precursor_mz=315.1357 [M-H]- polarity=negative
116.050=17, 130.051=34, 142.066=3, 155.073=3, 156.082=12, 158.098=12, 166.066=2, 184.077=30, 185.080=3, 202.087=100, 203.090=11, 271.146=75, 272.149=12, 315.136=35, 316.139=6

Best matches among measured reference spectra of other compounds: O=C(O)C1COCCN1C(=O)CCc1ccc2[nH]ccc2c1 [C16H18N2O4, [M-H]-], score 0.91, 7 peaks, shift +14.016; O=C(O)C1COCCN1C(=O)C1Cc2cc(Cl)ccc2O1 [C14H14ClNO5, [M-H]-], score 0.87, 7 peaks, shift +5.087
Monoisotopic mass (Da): 316.1423
Which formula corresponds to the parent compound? C17H20N2O4
Parent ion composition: C17H19N2O4-
Formula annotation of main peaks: 271.146 C16H19N2O2-, 184.077 C12H10NO-, 158.098 C11H12N-, 130.051 C5H8NO3-, 116.050 C8H6N-
Functional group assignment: carboxylic acid, amide, benzene ring, indole, morpholine
Molecular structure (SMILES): N1(C(=O)CCCc2c[nH]c3ccccc23)CCOCC1C(=O)O
MS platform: Bruker timsTOF Pro 2
Which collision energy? stepped 20/40/60 eV
CCS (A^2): 172.2
